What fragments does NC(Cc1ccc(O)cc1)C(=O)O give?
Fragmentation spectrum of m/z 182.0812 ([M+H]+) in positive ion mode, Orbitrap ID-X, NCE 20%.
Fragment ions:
strong (>30%): 123.0438 136.0755 165.0546
medium (5-30%): 119.0489 147.0439
weak (<5%): 91.0539 182.0813
